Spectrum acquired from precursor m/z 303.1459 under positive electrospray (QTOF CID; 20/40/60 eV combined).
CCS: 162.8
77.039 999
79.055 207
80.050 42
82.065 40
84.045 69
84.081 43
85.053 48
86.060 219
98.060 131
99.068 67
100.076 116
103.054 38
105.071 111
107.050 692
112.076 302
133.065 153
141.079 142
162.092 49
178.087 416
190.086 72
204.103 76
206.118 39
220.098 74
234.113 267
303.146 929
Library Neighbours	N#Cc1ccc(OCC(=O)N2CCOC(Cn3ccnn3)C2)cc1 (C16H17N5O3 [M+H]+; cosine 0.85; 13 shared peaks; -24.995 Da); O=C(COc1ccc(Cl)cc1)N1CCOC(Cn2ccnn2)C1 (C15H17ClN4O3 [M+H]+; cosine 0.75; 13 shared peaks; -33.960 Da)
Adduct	[M+H]+
Formula	C15H18N4O3
Precursor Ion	C15H19N4O3+
Groups	amide, benzene ring, morpholine
Smiles	O=C(COc1ccccc1)N1CCOC(Cn2ccnn2)C1
